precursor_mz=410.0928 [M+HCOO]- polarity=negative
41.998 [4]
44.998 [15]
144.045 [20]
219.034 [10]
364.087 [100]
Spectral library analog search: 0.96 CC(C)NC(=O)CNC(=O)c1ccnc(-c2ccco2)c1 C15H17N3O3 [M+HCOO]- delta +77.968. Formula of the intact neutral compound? C18H15N5O2S. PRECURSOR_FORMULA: C19H16N5O4S-. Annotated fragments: 364.087 C18H14N5O2S-, 219.034 C9H7N4OS-, 41.998 CNO-. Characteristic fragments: 41.998 = cyanate. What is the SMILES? O=C(Cc1csc(-c2ncccn2)n1)NCc1ccc2c(c1)CC(=O)N2. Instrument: Orbitrap ID-X. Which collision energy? 20% (normalized).
